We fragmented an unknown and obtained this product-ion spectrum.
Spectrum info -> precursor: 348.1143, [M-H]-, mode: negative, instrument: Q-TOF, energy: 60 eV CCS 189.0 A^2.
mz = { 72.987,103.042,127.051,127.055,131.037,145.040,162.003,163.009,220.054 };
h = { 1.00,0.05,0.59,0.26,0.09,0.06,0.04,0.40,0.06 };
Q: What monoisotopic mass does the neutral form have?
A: 349.1209
Q: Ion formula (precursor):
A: C15H18N5O3S-
Q: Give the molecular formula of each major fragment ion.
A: 220.054 C10H10N3OS-; 127.051 C5H7N2O2-
Q: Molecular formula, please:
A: C15H19N5O3S
Q: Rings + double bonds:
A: 9
Q: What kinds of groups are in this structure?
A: amide; methoxy; urea; benzene ring
Q: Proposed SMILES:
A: CCNC(=O)CNC(=O)Nc1nnc(Cc2cccc(OC)c2)s1
